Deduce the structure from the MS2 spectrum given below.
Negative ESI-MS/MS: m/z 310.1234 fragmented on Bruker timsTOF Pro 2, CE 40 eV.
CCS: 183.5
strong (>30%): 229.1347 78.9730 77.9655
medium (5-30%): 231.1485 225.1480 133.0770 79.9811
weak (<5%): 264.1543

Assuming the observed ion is [M-H]-, M is 310.1234 + 1.0073 = 311.1307 Da.
Candidates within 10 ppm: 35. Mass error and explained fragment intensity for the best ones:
C14H21N3O3S +1.0 ppm, 99%
C11H22FN3O4S -2.7 ppm, 91%
C12H26NO4PS -4.3 ppm, 82%
C8H22N7O2PS +4.3 ppm, 99%
C13H26ClNO3S -4.9 ppm, 92%
Fragment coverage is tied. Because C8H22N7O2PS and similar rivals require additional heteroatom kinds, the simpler C14H21N3O3S is chosen (+1.0 ppm; RDBE 6).
Subformula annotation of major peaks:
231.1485 C14H19N2O-, loss of HNO2S
229.1347 C14H17N2O-, loss of H3NO2S
133.0770 C8H9N2-, loss of C6H11NO3S
79.9811 H2NO2S-, loss of C14H18N2O
78.9730 HNO2S-, loss of C14H19N2O
77.9655 NO2S-, loss of C14H20N2O
Here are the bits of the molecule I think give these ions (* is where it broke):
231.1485 *N1CCc2ccc(NC(=O)C(CC)CC)cc21
229.1347 *N1CCc2ccc(NC(=O)C(CC)CC)cc21
133.0770 *Nc1ccc2c(c1)N(*)CC2
79.9811 *S(N)(=O)=O
Pretty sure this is CCC(CC)C(=O)Nc1ccc2c(c1)N(S(N)(=O)=O)CC2 - formula checks out as C14H21N3O3S.
